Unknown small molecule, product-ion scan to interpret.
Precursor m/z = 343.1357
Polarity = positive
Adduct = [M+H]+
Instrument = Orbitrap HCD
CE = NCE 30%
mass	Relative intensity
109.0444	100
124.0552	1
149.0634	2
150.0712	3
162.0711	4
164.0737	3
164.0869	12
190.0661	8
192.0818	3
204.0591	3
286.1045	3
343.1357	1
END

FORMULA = C18H16F2N4O
GROUPS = amide, benzene ring, aryl fluoride
SMILES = Cc1ccc(F)cc1-n1nnc(C(=O)NCc2ccccc2F)c1C
